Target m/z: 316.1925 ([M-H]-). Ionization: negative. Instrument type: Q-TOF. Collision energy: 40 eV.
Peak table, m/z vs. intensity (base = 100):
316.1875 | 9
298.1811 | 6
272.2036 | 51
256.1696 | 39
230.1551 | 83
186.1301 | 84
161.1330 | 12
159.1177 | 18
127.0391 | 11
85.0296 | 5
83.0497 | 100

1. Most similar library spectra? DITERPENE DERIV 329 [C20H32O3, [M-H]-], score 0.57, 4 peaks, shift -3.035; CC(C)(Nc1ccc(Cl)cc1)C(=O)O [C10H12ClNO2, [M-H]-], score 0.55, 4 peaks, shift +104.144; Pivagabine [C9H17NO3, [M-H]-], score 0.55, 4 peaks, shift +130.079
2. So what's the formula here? C19H27NO3
3. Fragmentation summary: 272.2036 C18H26NO-, 256.1696 C17H22NO-, 230.1551 C15H20NO-, 186.1301 C13H16N-, 161.1330 C12H17-, 159.1177 C12H15-, 127.0391 C6H7O3-, 83.0497 C5H7O-
4. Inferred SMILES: c1cc(C(C)(C)C)cc2c1CCN(C(=O)CC(C)CC(=O)O)C2
